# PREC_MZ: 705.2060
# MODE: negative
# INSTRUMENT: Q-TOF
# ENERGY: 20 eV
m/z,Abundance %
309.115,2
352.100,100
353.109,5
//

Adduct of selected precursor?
[2M-H]-
Top-ranked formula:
C20H16FNO4
